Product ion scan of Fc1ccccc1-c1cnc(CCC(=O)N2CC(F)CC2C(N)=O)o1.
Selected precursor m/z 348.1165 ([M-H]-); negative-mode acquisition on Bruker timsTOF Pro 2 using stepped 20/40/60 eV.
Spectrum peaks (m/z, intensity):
328.1119 999
285.1046 380
213.0669 358
265.0990 342
308.1043 198
170.0603 165
185.0358 146
111.0563 98
151.0432 67
177.0458 64
162.0361 56
291.0795 54
